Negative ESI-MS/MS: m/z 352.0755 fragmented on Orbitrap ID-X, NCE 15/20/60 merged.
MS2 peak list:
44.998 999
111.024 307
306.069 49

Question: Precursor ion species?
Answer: [M+HCOO]-
Question: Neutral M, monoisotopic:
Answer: 307.0775
Question: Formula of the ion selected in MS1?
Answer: C17H16ClFNO4-
Question: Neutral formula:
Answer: C16H15ClFNO2
Question: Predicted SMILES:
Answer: O=C(Cc1ccc(Cl)cc1)NCCOc1ccc(F)cc1
